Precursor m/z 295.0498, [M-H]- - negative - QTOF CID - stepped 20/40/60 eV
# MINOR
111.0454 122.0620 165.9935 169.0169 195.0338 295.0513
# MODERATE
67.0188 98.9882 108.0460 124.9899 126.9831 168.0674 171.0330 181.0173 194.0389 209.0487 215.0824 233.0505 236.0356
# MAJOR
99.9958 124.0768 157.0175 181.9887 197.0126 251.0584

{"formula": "C13H13ClN2O4", "rdbe": "8", "name": "5-{[1-(4-chloro-1H-pyrrol-2-yl)-N-methylformamido]methyl}-2-methylfuran-3-carboxylic acid", "smiles": "Cc1oc(CN(C)C(=O)c2cc(Cl)c[nH]2)cc1C(=O)O"}
